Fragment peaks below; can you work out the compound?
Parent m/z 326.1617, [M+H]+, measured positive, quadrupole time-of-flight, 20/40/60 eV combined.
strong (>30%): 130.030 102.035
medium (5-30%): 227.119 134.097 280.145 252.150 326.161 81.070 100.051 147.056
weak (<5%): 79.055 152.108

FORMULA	C17H19N5O2
SMILES	N#Cc1cccc(C(=O)NC2CCCCC2n2cc(CO)nn2)c1
